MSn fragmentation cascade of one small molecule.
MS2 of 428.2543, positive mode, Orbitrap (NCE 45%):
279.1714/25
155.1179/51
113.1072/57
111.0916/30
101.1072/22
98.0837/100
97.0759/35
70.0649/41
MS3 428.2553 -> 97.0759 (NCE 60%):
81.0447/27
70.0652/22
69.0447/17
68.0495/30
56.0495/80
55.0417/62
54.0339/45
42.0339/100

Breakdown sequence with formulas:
C24H34N3O4+ -(C19H25NO4)-> C5H9N2+
- Adduct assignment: [M+H]+
- Which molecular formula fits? C24H33N3O4
- So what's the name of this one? ranolazine
- Identify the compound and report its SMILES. COc1ccccc1OCC(O)CN1CCN(CC(=O)Nc2c(C)cccc2C)CC1
